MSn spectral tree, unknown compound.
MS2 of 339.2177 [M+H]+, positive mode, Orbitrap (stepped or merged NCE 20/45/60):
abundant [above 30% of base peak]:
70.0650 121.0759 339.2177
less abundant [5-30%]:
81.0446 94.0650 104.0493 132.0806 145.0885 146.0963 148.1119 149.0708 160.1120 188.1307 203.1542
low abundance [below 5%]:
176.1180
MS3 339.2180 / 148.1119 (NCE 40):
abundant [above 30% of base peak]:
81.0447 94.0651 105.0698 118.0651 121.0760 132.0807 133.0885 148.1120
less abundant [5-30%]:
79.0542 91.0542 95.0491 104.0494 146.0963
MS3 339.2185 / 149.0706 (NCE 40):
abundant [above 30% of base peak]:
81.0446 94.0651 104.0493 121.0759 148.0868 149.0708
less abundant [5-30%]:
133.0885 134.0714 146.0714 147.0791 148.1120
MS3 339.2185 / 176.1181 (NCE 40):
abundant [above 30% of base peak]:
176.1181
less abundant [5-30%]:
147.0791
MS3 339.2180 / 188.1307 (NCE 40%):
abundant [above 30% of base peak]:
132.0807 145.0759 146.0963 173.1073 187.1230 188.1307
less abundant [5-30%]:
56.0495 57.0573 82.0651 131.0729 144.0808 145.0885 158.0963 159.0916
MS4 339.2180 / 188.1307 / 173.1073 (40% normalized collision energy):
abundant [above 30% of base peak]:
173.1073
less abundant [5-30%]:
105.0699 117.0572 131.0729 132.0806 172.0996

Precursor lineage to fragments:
C20H27N4O+, minus C10H13N3O gives C10H14N+
C20H27N4O+, minus C12H18N2 gives C8H9N2O+
C20H27N4O+, minus C10H13NO gives C10H14N3+
C20H27N4O+, minus C8H11N2O gives C12H16N2+, minus CH3 gives C11H13N2+
Q: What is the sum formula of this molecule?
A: C20H26N4O
Q: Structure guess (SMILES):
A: Cc1cccc(N2CCN(C(=O)C3CCc4cncn4C3)CC2)c1C
